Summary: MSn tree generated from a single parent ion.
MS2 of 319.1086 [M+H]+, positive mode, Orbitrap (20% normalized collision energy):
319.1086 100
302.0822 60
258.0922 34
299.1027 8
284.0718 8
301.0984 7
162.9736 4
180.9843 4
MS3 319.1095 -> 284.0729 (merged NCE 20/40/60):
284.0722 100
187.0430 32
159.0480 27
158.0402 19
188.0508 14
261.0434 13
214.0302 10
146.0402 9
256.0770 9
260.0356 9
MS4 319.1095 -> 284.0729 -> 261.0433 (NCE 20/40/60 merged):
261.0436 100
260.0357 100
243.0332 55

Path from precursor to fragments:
C16H16FN2O4+ -(H5NO)-> C16H11FNO3+ -(FH4)-> C16H7NO3+
FORMULA	C16H15FN2O4
NAME	Pazufloxacin
SMILES	CC1COc2c(C3(N)CC3)c(F)cc3c(=O)c(C(=O)O)cn1c23
